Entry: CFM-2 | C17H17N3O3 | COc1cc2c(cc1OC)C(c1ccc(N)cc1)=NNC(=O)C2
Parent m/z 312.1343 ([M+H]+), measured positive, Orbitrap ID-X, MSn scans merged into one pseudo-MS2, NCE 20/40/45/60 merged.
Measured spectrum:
312.1350 90
296.1040 9
268.1088 26
267.1132 15
253.0978 44
252.0899 15
224.0950 10
191.0819 100
180.0811 7
176.0710 45
147.0555 38
132.0445 10
130.0289 7
120.0445 8
119.0605 7
107.0604 9
107.0492 6
93.0574 9
91.0418 7
65.0387 11
